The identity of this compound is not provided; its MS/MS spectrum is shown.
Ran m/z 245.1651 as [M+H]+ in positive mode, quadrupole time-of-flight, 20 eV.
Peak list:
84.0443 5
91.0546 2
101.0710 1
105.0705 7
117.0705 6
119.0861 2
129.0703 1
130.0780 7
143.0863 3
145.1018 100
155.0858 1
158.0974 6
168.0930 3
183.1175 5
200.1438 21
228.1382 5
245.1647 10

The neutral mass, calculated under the [M+H]+ assumption, is 245.1651 - 1.0073 = 244.1578 Da.
10 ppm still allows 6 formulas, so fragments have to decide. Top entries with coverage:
C15H20N2O +1.1 ppm, 100%
C12H21FN2O2 -3.6 ppm, 7%
C8H17FN8 +7.4 ppm, 81%
In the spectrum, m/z 200.1438 is attributed to C14H18N+ from C15H20N2O, which C8H17FN8 cannot reproduce.
Highest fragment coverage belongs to C15H20N2O, which deviates by +1.1 ppm and has RDBE 7.
What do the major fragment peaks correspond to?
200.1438 C14H18N+, loss of formamide (or NH3 + CO) (CH3NO)
183.1175 C14H15+, loss of CH6N2O
158.0974 C11H12N+, loss of C4H9NO
145.1018 C11H13+, loss of C4H8N2O
130.0780 C10H10+, loss of C5H11N2O
117.0705 C9H9+, loss of C6H12N2O
105.0705 C8H9+, loss of C7H12N2O
The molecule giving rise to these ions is Cc1ccccc1C1CC(NC2(C(N)=O)CC2)C1 (C15H20N2O).
